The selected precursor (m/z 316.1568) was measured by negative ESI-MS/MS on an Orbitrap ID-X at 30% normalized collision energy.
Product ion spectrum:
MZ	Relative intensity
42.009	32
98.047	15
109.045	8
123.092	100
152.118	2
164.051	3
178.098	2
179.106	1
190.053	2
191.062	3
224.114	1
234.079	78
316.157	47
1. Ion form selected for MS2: [M-H]-
2. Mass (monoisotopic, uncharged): 317.1652
3. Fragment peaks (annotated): 109.045 C7H6F-; 98.047 C2H4N5-
4. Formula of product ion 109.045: C7H6F-
5. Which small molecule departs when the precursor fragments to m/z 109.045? C9H13N5O
6. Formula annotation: C16H20FN5O
7. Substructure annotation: amide, benzene ring, aryl fluoride
8. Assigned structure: O=C(Cc1ccc(F)cc1)NCc1nnnn1C1CCCCC1
